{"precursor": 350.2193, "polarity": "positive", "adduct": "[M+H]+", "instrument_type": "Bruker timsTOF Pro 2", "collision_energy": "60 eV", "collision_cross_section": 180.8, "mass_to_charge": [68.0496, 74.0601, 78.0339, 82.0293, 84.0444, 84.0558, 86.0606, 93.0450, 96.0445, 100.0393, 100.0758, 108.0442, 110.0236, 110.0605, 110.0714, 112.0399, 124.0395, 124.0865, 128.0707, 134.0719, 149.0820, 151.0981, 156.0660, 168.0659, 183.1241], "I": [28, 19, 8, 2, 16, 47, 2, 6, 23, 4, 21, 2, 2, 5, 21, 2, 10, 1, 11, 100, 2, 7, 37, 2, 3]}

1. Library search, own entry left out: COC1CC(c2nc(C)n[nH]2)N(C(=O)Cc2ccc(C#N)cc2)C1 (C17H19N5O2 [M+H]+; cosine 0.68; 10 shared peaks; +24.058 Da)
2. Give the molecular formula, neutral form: C17H27N5O3
3. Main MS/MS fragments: 156.0660 C7H10NO3+, 134.0719 C7H8N3+, 110.0714 C5H8N3+, 100.0758 C5H10NO+, 96.0445 C5H6NO+, 84.0558 C3H6N3+, 74.0601 C3H8NO+, 68.0496 C4H6N+
4. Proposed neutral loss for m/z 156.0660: C10H18N4
5. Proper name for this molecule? 1-tert-butyl-4-[(2S,4R)-4-methoxy-2-(3-methyl-1H-1,2,4-triazol-5-yl)pyrrolidine-1-carbonyl]pyrrolidin-2-one
6. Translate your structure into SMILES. COC1CC(c2nc(C)n[nH]2)N(C(=O)C2CC(=O)N(C(C)(C)C)C2)C1
